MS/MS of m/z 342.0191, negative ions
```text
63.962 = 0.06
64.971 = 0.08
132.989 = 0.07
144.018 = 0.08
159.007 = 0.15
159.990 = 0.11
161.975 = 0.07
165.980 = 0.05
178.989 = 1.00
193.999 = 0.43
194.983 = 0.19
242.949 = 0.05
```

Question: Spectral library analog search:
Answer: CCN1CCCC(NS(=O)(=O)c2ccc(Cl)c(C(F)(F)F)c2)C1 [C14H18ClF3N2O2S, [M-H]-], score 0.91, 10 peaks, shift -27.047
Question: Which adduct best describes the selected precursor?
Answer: [M-H]-
Question: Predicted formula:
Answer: C12H13ClF3NO3S
Question: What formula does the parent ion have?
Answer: C12H12ClF3NO3S-
Question: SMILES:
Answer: O=S(=O)(NCC1CCOC1)c1ccc(Cl)c(C(F)(F)F)c1
Question: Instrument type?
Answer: Bruker timsTOF Pro 2
Question: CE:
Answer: 60 eV
Question: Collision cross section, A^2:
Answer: 169.7
